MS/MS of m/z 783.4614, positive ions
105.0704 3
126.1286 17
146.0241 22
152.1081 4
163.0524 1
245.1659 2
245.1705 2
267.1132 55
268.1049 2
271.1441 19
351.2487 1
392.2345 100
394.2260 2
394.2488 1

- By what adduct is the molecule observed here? [2M+H]+
- Formula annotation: C24H29N3O2
- Structural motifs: amide, urea, benzene ring, pyrrolidine
- Structure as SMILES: c1cc(C(=O)NCCc2ccccc2)ccc1NC(=O)N1CCC(C2CCC2)C1
- Identify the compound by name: 3-cyclobutyl-N-{4-[(2-phenylethyl)carbamoyl]phenyl}pyrrolidine-1-carboxamide
- Instrument: Bruker timsTOF Pro 2
- CE: 60 eV
- Collision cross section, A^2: 292.6
